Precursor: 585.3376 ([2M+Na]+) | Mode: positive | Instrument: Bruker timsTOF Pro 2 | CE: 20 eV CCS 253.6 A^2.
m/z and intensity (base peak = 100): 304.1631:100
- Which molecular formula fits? C14H23N3O3
- For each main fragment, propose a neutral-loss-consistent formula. 304.1631 C14H23N3NaO3+
- Double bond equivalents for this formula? 5
